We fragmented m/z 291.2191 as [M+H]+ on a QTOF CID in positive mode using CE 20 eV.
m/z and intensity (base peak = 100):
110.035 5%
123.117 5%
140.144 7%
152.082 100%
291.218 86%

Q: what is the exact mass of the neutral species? 290.2107
Chemical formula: C16H26N4O
Identify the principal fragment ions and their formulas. 152.082 C7H10N3O+, 140.144 C9H18N+, 110.035 C4H4N3O+
Detected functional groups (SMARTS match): urea, pyrazole
Structure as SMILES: CCCn1cc(NC(=O)N2CC3(CCC3)C2C(C)C)cn1
